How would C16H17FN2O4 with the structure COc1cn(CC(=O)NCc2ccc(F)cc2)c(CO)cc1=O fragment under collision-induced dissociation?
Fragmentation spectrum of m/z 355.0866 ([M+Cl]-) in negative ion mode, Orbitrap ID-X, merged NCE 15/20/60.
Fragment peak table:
- major (> 30 %): 319.1098
- moderate (5–30 %): 96.0453 106.0299 122.0248 123.0326 124.0405 138.0561 289.0991 355.0867
- minor (≤ 5 %): 109.0169 139.0275
